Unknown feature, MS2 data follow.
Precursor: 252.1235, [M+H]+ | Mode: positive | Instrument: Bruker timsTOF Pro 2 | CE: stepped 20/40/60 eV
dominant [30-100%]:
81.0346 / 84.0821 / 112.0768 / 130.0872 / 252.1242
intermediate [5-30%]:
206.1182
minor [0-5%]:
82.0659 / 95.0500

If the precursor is [M+H]+, then M = 252.1235 - 1.0073 = 251.1162 Da.
At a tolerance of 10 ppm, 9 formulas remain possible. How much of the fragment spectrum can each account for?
C13H17NO4 +1.9 ppm, 100%
C10H18FNO5 -2.7 ppm, 81%
C7H18N5O3P +6.0 ppm, 100%
C11H14FN5O -8.0 ppm, 100%
Rather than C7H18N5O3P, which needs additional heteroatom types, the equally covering C13H17NO4 is selected (+1.9 ppm, RDBE 6).
Main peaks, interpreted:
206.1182 C12H16NO2+, loss of formic acid (or H2O + CO) (CH2O2)
130.0872 C6H12NO2+, loss of C7H6O2
112.0768 C6H10NO+, loss of C7H8O3
84.0821 C5H10N+, loss of C8H8O4
81.0346 C5H5O+, loss of C8H13NO3
Each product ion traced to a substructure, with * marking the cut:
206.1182 *C1(C)CCN(C(=O)CCc2ccco2)C1
130.0872 *N1CCC(C)(C(=O)O)C1
84.0821 *N1CCC(*)(C)C1
81.0346 *Cc1ccco1
ID: CC1(C(=O)O)CCN(C(=O)CCc2ccco2)C1  FORMULA: C13H17NO4
